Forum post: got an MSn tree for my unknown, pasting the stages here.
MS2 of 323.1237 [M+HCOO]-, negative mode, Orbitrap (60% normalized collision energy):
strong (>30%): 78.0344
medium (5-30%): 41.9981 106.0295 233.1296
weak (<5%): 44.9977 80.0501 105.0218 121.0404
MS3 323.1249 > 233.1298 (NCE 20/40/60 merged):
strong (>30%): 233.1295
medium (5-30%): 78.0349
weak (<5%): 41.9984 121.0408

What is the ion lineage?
C15H19N2O6- -(C2H2O4)-> C13H17N2O2-
Q: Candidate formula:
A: C14H18N2O4
Q: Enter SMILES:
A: CC1(C)CC(NC(=O)c2cccc(C(=O)O)n2)CCO1
